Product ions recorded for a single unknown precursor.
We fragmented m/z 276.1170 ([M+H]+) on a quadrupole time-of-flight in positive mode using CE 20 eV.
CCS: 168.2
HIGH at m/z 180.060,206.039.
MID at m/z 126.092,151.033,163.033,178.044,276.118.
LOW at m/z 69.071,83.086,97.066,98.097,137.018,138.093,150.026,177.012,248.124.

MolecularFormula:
C14H17N3OS
Suggested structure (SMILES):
C1CN(C(=O)C(C)C2CC2)Cc2sc(N)c(C#N)c21
